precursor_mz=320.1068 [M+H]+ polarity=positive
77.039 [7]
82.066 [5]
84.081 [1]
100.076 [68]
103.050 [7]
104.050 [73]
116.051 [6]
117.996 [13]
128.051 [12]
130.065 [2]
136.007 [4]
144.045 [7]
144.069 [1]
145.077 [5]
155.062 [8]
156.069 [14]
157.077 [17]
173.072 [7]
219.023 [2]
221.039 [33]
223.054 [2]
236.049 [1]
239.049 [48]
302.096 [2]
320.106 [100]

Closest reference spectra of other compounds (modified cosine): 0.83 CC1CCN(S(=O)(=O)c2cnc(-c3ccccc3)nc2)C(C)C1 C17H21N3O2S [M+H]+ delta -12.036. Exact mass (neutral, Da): 319.0991. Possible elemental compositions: C15H17N3O3S (+1.4 ppm), C15H15ClFN5 (-1.5 ppm), C12H15F2N3O5 (+4.8 ppm), C12H19Cl2N5O (+9.0 ppm); 60 CHNOPSFCl formulas within 10 ppm. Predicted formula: C15H17N3O3S. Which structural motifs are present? alcohol, sulfonamide, benzene ring, pyrrolidine, pyrimidine. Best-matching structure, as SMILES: O=S(=O)(c1cnc(-c2ccccc2)nc1)N1CCCC1CO. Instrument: Bruker timsTOF Pro 2. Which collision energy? stepped 20/40/60 eV. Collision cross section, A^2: 173.7.
